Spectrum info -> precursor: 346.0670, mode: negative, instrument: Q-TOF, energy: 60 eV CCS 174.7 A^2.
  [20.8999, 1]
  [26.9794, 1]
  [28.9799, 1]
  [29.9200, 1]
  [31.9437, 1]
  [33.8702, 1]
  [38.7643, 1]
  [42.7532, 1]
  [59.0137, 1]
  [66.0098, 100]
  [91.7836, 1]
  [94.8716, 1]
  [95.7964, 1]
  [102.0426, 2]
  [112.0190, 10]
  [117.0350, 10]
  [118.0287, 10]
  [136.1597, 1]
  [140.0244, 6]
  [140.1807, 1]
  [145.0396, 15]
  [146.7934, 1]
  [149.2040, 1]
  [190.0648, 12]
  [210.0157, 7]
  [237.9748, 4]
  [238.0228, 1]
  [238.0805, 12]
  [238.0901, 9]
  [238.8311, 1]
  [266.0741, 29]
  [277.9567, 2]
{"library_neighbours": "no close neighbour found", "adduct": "[M-H]-", "neutral_mass": "347.0740", "formula": "C16H14FN3O3S", "smiles": "c1ccc(F)c(-c2nnc(S(=O)(=O)Cc3cccc(OC)c3)[nH]2)c1"}
